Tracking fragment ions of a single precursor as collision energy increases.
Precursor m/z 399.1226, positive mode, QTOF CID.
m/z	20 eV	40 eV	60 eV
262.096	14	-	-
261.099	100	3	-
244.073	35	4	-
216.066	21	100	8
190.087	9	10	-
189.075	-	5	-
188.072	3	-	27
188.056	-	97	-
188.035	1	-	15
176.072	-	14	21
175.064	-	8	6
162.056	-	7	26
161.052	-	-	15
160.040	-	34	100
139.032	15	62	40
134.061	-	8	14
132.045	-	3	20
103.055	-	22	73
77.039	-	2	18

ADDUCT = [M+H]+
FRAGMENTS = 139.032 C8H8Cl+; 134.061 C8H8NO+; 132.045 C8H6NO+; 103.055 C8H7+; 77.039 C6H5+
FORMULA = C20H19ClN4O3
SMILES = Cc1c(C(=O)NC(C)c2cccc(Cl)c2)nnn1-c1ccc2c(c1)OCCO2
